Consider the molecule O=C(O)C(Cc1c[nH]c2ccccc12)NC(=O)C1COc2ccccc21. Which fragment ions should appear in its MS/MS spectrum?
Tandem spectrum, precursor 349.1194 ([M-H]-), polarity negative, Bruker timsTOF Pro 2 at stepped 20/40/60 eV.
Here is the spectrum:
#1 (74.025 6) = C2H4NO2-
#2 (116.051 26) = C8H6N-
#3 (119.051 8) = C8H7O-
#4 (130.066 3) = C9H8N-
#5 (142.066 8) = C10H8N-
#6 (147.046 4) = C9H7O2-
#7 (157.077 5) = C10H9N2-
#8 (159.093 6) = C10H11N2-
#9 (203.083 100) = C11H11N2O2-
#10 (349.120 7) = C20H17N2O4-
